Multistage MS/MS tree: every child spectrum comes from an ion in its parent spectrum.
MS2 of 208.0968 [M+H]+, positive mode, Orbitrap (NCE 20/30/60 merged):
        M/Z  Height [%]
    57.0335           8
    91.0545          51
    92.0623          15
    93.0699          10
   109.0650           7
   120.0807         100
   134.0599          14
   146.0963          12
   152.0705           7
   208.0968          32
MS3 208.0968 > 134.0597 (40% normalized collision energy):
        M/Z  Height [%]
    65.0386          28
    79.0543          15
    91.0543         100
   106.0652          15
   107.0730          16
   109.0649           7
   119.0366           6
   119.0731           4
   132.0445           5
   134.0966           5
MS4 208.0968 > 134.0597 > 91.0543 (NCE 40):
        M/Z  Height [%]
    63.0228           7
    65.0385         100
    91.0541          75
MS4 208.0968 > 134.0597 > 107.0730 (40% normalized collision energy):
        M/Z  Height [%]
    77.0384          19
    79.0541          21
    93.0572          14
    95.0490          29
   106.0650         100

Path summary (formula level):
C11H14NO3+ -(C3H6O2)-> C8H8NO+ -(CHNO)-> C7H7+
{"formula": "C11H13NO3", "smiles": "Cc1cccc(N2CC(CO)OC2=O)c1", "name": "Toloxatone"}
